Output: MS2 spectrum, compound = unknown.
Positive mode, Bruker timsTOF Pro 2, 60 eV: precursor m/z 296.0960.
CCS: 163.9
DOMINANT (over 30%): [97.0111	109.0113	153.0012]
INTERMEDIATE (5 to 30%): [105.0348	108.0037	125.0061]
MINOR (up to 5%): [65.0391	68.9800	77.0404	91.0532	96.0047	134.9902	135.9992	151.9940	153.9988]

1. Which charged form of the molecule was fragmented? [M+H]+
2. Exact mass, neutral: 295.0878
3. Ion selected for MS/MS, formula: C14H18NO4S+
4. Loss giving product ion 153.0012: C7H13NO2
5. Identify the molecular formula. C14H17NO4S
6. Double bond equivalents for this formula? 7
7. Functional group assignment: carboxylic acid; amide; benzene ring
8. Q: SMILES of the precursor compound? CCS(=O)c1ccccc1C(=O)NC1CC(C(=O)O)C1
